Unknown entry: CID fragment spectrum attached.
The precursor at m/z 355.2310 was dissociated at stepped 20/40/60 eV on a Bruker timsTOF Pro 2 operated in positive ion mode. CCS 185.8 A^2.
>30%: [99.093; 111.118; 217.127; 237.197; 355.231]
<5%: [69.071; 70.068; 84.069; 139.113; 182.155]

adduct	[M+H]+
precursor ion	C18H29F2N4O+
fragments	237.197 C14H25N2O+; 217.127 C9H15F2N4+; 111.118 C8H15+; 99.093 C5H11N2+; 69.071 C5H9+
formula	C18H28F2N4O
smiles	c1(CN2CCN(C(=O)C3CCCCC3(C)C)CC2)nccn1C(F)F
